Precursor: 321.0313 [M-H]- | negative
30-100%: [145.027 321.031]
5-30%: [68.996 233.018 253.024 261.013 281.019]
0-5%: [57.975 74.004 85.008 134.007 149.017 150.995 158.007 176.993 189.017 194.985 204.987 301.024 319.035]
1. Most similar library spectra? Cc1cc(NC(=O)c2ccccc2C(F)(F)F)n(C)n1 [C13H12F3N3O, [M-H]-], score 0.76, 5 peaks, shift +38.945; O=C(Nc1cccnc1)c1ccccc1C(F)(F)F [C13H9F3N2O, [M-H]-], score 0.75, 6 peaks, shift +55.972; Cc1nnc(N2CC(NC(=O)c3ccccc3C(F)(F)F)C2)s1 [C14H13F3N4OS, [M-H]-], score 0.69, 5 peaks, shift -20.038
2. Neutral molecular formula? C15H9F3N2OS
3. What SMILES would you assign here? O=C(Nc1nc2ccccc2s1)c1ccccc1C(F)(F)F
4. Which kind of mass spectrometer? Orbitrap ID-X, MSn scans merged into one pseudo-MS2
5. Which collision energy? NCE 20/40/45/60 merged
